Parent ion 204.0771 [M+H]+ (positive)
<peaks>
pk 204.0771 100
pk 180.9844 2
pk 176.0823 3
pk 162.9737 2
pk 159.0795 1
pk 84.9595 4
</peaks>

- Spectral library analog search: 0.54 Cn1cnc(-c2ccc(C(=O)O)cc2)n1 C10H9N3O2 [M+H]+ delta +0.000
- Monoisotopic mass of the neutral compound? 203.0695
- Which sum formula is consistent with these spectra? C10H9N3O2
- Assigned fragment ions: 176.0823 C9H10N3O+
- Mass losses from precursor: CO (carbon monoxide) to 176.0823
- Putative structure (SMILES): O=C(O)Cc1ccc(-n2cnnc2)cc1
- Instrument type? Orbitrap ID-X
- Which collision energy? NCE 20%
